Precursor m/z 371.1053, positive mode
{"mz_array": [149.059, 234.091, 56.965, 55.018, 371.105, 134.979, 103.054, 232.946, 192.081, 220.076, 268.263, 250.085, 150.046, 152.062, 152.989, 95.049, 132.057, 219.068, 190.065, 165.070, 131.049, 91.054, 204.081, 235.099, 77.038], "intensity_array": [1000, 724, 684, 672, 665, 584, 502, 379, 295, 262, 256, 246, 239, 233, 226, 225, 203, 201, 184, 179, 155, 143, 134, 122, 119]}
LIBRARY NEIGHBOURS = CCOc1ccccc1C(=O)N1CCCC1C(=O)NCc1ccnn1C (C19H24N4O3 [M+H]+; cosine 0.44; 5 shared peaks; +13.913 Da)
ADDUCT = [M+H]+
CANDIDATE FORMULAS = C10H22Cl2F2N4O4 (-1.6 ppm), C20H19FN2S2 (+1.8 ppm), C19H18N2O4S (-1.9 ppm), C14H21F2O7P (-3.4 ppm), C23H10N6 (+3.6 ppm); 72 CHNOPSFCl formulas within 5 ppm
FORMULA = C19H18N2O4S
SMILES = CCC(=O)NS(=O)(=O)c1ccc(-c2c(-c3ccccc3)noc2C)cc1
NAME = Parecoxib
INSTRUMENT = Orbitrap ID-X, MSn scans merged into one pseudo-MS2
COLLISION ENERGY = merged NCE 20/30/40/60
